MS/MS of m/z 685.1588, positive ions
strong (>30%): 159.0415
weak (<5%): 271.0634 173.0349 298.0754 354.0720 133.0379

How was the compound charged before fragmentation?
[2M+Na]+
Calc. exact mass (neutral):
331.0836
Identify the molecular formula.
C15H14ClN5O2
Putative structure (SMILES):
Cc1cn2nnc(C(=O)NCCc3ccccc3Cl)c2c(=O)[nH]1
Proper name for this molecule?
N-[2-(2-chlorophenyl)ethyl]-6-methyl-4-oxo-4H,5H-[1,2,3]triazolo[1,5-a]pyrazine-3-carboxamide
Instrument:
Bruker timsTOF Pro 2
Which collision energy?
60 eV
Collision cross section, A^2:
254.1
